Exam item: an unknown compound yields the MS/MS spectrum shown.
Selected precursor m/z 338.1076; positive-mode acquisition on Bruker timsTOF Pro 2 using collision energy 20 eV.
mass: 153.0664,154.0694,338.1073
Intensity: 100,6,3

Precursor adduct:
[M+H]+
Molecular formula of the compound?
C16H17ClFN3O2
Elucidated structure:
COCCn1ccc(C(=O)N2CCCc3cc(Cl)cc(F)c32)n1
